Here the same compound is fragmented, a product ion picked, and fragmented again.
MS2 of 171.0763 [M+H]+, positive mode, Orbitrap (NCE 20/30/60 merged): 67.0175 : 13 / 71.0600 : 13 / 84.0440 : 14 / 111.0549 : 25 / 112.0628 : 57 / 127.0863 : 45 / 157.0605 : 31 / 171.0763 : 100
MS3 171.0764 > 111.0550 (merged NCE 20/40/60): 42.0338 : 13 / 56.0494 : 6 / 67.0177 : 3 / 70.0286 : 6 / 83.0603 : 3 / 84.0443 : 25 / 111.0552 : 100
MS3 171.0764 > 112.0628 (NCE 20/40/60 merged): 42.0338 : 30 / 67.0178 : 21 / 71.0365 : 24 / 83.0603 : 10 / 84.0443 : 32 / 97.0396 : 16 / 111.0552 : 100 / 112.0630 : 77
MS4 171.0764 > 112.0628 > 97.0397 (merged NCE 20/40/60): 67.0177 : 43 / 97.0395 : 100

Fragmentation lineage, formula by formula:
C7H11N2O3+ -(C2H4O2)-> C5H7N2O+
C7H11N2O3+ -(C2H3O2)-> C5H8N2O+ -(CH3)-> C4H5N2O+
Formula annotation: C7H10N2O3
Structure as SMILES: COc1c(C(=O)O)c(C)nn1C
